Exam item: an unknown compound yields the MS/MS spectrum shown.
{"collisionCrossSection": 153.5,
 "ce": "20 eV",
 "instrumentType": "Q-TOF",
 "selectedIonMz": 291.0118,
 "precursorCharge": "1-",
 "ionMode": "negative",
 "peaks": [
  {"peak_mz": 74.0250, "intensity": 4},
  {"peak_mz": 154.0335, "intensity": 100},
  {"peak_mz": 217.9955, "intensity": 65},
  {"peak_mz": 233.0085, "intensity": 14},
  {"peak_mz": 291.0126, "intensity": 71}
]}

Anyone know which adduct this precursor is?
[M-H]-
Formula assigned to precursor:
C9H11N2O5S2-
What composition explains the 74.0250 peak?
C2H4NO2-
The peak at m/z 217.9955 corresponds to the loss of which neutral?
C2H3NO2
Predicted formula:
C9H12N2O5S2
Ring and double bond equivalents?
5
Moieties:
carboxylic acid; amide; sulfonamide; thiophene
Compound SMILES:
C(C)(=O)NCc1ccc(S(=O)(=O)NCC(=O)O)s1
